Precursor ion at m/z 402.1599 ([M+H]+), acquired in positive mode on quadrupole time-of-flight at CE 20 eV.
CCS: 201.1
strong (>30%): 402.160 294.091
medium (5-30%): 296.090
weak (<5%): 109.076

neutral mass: 401.1522
candidate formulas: C13H22F3N5O6 (+1.0 ppm), C19H23N5O3S (+1.2 ppm), C12H26ClFN7O3P (+4.7 ppm), C14H28ClN3O8 (-9.6 ppm); 118 CHNOPSFCl formulas within 10 ppm
formula: C19H23N5O3S
smiles: CCCn1c(CCC(=O)Nc2ccc(C)cn2)nc2cc(S(N)(=O)=O)ccc21
name: N-(5-methylpyridin-2-yl)-3-(1-propyl-5-sulfamoyl-1H-1,3-benzodiazol-2-yl)propanamide
